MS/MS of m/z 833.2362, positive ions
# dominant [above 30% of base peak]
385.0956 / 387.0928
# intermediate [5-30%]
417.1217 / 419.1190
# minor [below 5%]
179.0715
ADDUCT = [2M+H]+
NEUTRAL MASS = 416.1139
FORMULA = C21H21ClN2O5
FRAGMENTS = 417.1217 C21H22ClN2O5+, 385.0956 C20H18ClN2O4+
SMILES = COC(=O)c1cc(CNC(=O)c2ccc(Cl)c(N3CCCC3=O)c2)ccc1OC
INSTRUMENT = Bruker timsTOF Pro 2
COLLISION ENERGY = 40 eV
CCS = 265.7
